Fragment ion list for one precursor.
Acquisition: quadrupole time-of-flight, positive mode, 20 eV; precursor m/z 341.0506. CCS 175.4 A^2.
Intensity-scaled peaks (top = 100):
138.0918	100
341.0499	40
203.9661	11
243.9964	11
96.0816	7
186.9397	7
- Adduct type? [M+H]+
- Best-fit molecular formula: C14H17BrN2O3
- Which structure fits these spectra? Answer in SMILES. Cc1cc(C(=O)NC(C)(C)c2c(C)noc2C)oc1Br
- Annotated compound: 5-bromo-N-[2-(3,5-dimethyl-1,2-oxazol-4-yl)propan-2-yl]-4-methylfuran-2-carboxamide
